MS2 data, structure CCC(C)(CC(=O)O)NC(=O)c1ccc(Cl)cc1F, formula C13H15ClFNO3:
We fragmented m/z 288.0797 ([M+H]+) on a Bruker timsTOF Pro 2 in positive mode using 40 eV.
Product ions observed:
73.066 3 C4H9O+
97.065 9 C6H9O+
128.991 4 C6H3ClF+
156.985 100 C7H3ClFO+
174.012 24 C7H6ClFNO+
CCS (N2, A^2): 160.0
